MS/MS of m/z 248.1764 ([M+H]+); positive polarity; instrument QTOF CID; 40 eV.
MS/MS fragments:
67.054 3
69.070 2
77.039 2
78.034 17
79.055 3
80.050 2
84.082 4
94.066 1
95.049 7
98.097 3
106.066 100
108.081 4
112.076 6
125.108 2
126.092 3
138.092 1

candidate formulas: C11H22FN3O2 (-1.9 ppm), C14H21N3O (+2.7 ppm), C12H26NO2P (-4.0 ppm), C13H26ClNO (-4.7 ppm); 5 CHNOPSFCl formulas within 10 ppm
formula: C14H21N3O
fragments: 106.066 C7H8N+; 95.049 C6H7O+; 78.034 C5H4N+
groups: amide; secondary amine; pyridine
smiles: n1ccccc1C(C)NC1CCCC1C(=O)NC
